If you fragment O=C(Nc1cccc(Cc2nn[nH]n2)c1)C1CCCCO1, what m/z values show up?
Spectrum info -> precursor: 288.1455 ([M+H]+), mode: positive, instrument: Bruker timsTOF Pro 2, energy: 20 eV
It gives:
85.066 (330, C5H9O+), 106.066 (79, C7H8N+), 108.081 (53, C7H10N+), 146.097 (38, C10H12N+), 148.088 (44), 172.113 (51, C12H14N+), 176.094 (440, C8H10N5+), 190.123 (999, C12H16NO+), 218.118 (330, C13H16NO2+), 260.140 (68), 288.147 (84, C14H18N5O2+)
Ion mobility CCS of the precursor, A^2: 169.8
